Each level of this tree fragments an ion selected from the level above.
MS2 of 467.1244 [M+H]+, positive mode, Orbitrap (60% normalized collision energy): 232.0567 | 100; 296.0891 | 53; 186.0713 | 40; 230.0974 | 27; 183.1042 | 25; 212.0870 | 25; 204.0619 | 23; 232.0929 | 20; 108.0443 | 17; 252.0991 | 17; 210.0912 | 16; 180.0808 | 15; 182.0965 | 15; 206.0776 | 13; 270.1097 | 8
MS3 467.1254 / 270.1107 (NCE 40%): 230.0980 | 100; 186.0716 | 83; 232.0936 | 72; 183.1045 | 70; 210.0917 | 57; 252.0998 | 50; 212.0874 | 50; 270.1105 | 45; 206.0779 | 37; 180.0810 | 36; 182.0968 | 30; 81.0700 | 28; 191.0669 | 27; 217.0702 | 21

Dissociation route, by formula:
C22H22F3N2O4S+, minus C8H7NO3S gives C14H15F3NO+
{"formula": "C22H21F3N2O4S", "class": "Benzene and substituted derivatives / Anilides", "smiles": "Cc1c(C(=O)Nc2ccc(S(C)(=O)=O)cc2)cn(CCO)c1-c1ccccc1C(F)(F)F", "name": "Esaxerenone"}
